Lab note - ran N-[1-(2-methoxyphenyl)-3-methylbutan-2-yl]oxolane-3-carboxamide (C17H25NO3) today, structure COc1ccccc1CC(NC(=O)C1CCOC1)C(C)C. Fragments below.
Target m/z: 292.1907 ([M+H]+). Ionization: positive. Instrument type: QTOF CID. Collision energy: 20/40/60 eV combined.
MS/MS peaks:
91.0545 Th, 86
93.0703 Th, 8
99.0443 Th, 9
116.0710 Th, 11
121.0652 Th, 100
292.1912 Th, 24
Ion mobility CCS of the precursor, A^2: 165.4
